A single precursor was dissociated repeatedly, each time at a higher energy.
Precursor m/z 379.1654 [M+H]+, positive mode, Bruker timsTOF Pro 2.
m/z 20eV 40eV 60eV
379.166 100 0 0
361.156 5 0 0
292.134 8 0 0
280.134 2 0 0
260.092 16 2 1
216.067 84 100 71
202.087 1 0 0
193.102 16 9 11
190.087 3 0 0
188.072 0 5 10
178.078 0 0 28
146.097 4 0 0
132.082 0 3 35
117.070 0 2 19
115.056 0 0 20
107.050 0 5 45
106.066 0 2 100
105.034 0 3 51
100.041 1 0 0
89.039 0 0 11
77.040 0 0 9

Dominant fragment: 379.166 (C22H23N2O4+) at low energy, 106.066 (C7H8N+) at high energy.
What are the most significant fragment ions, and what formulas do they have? 260.092 C14H14NO4+, 216.067 C12H10NO3+, 132.082 C9H10N+, 117.070 C9H9+, 115.056 C9H7+, 107.050 C7H7O+, 106.066 C7H8N+, 105.034 C7H5O+
Which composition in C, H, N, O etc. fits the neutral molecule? C22H22N2O4
Report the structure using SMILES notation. O=C(c1ccc(CN2C(=O)CCC2=O)cc1)N1CCOC(c2ccccc2)C1
